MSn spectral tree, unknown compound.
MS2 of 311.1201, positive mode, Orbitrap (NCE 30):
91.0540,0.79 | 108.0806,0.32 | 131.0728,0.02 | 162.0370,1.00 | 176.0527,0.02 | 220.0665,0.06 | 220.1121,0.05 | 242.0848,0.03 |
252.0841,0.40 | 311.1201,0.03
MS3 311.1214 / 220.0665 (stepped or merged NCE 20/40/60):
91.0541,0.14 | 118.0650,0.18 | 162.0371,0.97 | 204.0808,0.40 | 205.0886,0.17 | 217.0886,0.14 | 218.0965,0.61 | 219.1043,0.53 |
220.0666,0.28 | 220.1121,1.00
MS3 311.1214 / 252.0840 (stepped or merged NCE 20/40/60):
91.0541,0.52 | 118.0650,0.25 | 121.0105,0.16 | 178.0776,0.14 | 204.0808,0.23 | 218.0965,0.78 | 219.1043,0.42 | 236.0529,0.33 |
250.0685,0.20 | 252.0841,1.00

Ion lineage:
C18H19N2OS+, minus C7H7 gives C11H12N2OS+
C18H19N2OS+, minus C2H5NO gives C16H14NS+
Question: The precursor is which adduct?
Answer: [M+H]+
Question: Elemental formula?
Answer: C18H18N2OS
Question: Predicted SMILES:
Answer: Cn1cc(SCC(=O)NCc2ccccc2)c2ccccc21
